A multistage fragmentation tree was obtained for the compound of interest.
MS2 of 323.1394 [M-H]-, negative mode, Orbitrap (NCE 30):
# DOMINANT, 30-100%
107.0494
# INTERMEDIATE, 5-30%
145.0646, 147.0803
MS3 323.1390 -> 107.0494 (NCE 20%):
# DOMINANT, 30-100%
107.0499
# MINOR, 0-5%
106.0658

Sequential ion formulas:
C19H19N2O3- -(C12H12N2O2)-> C7H7O-
- Top-ranked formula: C19H20N2O3
- Enter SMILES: Cc1ccc(OCC(=O)NN=C2CCOc3c(C)cccc32)cc1
